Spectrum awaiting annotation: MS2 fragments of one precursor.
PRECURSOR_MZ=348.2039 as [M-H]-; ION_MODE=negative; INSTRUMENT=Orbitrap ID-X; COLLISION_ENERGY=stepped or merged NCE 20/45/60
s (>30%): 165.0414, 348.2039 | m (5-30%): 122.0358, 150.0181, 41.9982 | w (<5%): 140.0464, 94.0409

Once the [M-H]- adduct is accounted for, M = 348.2039 + 1.0073 = 349.2112 Da.
With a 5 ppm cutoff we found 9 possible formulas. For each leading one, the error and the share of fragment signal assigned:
C17H27N5O3 -0.6 ppm, 100%
C17H35NO2S2 +0.7 ppm, 81%
C12H28ClN9O +1.8 ppm, 86%
Since C17H27N5O3 explains more fragment intensity than any rival, it was chosen (-0.6 ppm, RDBE 7).
Taking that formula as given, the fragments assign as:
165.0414 C6H5N4O2-, loss of C11H21NO
150.0181 C5H2N4O2-, loss of C12H24NO
41.9982 CNO-, loss of C16H26N4O2; cyanate
Fragment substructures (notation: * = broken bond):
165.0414 *n1c(=O)c2[nH]cnc2n(C)c1=O
150.0181 *n1c(=O)c2[nH]cnc2n(*)c1=O
With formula C17H27N5O3, the structure that explains the spectrum is CC(C)CN(CC(C)C)C(=O)CCn1c(=O)c2[nH]cnc2n(C)c1=O.
